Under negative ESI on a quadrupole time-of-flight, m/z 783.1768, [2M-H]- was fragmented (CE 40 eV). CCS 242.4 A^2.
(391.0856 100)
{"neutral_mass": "392.0930", "formula": "C15H16F4N4O2S"}
